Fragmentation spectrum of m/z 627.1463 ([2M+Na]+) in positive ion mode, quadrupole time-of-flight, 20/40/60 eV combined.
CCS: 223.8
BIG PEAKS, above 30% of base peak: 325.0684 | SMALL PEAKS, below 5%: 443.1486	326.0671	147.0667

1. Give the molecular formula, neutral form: C12H10F4N4O
2. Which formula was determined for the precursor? C24H20F8N8NaO2+
3. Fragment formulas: 325.0684 C12H10F4N4NaO+
4. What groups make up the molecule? amide, benzene ring, trifluoromethyl, aryl fluoride
5. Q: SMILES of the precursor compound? O=C(CC(F)(F)F)NCc1nc(-c2ccc(F)cc2)n[nH]1
